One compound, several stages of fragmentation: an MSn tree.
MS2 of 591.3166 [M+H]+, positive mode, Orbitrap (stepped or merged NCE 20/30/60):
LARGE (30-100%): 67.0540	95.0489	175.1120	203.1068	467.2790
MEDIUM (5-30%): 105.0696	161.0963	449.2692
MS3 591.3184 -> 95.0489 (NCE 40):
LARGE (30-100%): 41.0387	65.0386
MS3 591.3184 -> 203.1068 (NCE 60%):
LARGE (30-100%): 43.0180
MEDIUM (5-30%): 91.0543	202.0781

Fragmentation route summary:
C32H47O10+ -(C26H40O9)-> C6H7O+
C32H47O10+ -(C19H32O8)-> C13H15O2+
1. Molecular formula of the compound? C32H46O10
2. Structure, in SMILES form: C1C(=O)C2(C)C(CC(=O)O)C(C(C)(C)C(=O)O)=CCC2C2(C)CC(O)C(C(C)(O)C(=O)C=CC(C)(C)OC(C)=O)C12C
